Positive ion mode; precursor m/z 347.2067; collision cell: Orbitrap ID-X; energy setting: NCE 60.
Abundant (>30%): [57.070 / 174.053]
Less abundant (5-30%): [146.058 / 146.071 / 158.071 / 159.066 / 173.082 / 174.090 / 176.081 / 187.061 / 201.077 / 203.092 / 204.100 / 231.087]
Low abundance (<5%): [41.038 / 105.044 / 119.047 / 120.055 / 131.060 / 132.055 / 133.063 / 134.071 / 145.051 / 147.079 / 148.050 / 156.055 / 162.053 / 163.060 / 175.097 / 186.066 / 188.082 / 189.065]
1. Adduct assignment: [M+H]+
2. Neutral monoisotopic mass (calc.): 346.2005
3. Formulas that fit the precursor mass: C14H30F3N2O2P (-0.8 ppm), C11H23FN10O2 (+1.4 ppm), C18H26N4O3 (-3.1 ppm), C16H25F3N4O (+4.0 ppm); 16 CHNOPSFCl formulas within 5 ppm
4. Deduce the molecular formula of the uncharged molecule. C18H26N4O3
5. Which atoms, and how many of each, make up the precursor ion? C18H27N4O3+
6. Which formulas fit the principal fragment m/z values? 203.092 C10H11N4O+; 201.077 C10H9N4O+; 174.053 C8H6N4O+; 173.082 C9H9N4+; 57.070 C4H9+
7. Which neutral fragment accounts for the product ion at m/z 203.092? C8H16O2
8. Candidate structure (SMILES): CCCCC(CC)C(=O)Nc1ccc(N2CCOCC2)c2nonc12
9. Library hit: 2-ethyl-N-[7-(4-morpholinyl)-2,1,3-benzoxadiazol-4-yl]hexanamide
